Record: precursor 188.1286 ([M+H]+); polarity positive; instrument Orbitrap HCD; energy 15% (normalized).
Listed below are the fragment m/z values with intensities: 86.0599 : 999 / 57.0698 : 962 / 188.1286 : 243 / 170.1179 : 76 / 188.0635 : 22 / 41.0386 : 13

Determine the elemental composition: C9H17NO3. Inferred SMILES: CC(C)(C)C(=O)NCCCC(=O)O. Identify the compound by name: Pivagabine.
